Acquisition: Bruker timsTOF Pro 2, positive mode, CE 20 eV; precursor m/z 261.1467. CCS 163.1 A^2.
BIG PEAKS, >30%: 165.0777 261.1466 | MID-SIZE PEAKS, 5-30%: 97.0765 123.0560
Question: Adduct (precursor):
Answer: [M+H]+
Question: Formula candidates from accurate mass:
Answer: C12H16N6O (+3.3 ppm), C14H22F2S (-6.2 ppm), C11H20N2O5 (+8.5 ppm); 14 CHNOPSFCl formulas within 10 ppm
Question: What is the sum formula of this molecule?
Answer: C12H16N6O
Question: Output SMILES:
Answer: Cc1cc(C(=O)Nc2nnc(C3CC3)n2C)n(C)n1
Question: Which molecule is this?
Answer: N-(5-cyclopropyl-4-methyl-4H-1,2,4-triazol-3-yl)-1,3-dimethyl-1H-pyrazole-5-carboxamide
